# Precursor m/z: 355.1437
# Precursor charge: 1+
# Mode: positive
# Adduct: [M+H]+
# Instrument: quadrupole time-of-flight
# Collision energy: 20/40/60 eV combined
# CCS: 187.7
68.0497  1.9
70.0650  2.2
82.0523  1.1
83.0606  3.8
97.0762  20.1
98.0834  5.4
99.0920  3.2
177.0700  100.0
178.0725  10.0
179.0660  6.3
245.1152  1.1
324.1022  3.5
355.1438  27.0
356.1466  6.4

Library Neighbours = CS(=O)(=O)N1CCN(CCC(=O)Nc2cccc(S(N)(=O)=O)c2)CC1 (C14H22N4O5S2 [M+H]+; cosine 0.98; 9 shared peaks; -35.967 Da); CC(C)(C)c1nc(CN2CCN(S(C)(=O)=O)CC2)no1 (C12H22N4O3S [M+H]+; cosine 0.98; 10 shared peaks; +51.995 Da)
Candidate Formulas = C15H22N4O4S (+0.7 ppm), C14H20FN6O2P (-1.5 ppm), C20H19FN2O3 (-4.4 ppm); 74 CHNOPSFCl formulas within 10 ppm
Formula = C15H22N4O4S
Fragments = 324.1022 C14H18N3O4S+, 99.0920 C5H11N2+, 97.0762 C5H9N2+, 83.0606 C4H7N2+
Smiles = CS(=O)(=O)N1CCN(CC(=O)Nc2cccc(C(=O)NC)c2)CC1
